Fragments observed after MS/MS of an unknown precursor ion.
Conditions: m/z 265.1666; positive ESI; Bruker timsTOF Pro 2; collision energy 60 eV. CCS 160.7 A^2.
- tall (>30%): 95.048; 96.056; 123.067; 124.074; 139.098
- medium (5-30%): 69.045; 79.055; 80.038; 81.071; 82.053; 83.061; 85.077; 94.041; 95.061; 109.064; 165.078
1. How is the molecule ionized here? [M+H]+
2. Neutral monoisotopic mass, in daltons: 264.1586
3. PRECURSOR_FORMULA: C13H21N4O2+
4. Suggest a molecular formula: C13H20N4O2
5. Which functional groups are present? amide, aniline nitrogen, pyrimidine
6. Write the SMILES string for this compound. CN(C)c1ncncc1NC(=O)C1CCCOCC1
